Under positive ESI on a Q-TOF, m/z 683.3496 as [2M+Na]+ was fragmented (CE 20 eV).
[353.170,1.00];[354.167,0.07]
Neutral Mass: 330.1804
Formula: C16H22N6O2
Fragments: 353.170 C16H22N6NaO2+
